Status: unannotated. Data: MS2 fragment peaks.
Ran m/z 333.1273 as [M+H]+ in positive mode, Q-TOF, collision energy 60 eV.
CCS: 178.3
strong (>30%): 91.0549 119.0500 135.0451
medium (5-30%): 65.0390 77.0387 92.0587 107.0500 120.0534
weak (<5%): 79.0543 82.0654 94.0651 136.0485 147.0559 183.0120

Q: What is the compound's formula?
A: C17H20N2O3S
Q: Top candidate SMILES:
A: O=S(=O)(c1ccc2c(c1)CCO2)N1CCC(n2cccc2)CC1
